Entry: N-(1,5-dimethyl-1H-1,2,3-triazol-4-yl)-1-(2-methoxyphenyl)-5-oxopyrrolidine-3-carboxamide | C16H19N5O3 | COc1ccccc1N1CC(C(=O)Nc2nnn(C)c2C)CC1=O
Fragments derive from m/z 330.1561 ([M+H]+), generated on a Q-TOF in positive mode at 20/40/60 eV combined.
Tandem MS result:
high:
120.0449	121.0527	136.0764	195.0882
mid:
113.0719	113.0826	330.1568
low:
77.0391	91.0549	93.0575	106.0658	125.0715	150.0561	162.0920	167.0819	167.0928	207.0878	218.0816
CCS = 174.3
